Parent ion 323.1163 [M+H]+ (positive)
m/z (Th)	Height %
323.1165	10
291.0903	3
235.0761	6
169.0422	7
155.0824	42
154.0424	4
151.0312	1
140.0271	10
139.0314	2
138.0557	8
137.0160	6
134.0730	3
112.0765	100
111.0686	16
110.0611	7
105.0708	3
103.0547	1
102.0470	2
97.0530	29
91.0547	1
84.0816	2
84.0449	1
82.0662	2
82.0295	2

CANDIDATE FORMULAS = C13H20ClFN2O4 (-1.7 ppm), C16H19ClN2O3 (+1.9 ppm), C14H15FN4O4 (+4.0 ppm), C16H19ClF4 (-6.6 ppm); 58 CHNOPSFCl formulas within 10 ppm
FORMULA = C16H19ClN2O3
SMILES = CCc1nc(C)c(C(=O)NC(COC)c2cccc(Cl)c2)o1
NAME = N-[1-(3-chlorophenyl)-2-methoxyethyl]-2-ethyl-4-methyl-1,3-oxazole-5-carboxamide
INSTRUMENT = Bruker timsTOF Pro 2
COLLISION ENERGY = 40 eV
CCS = 184.7
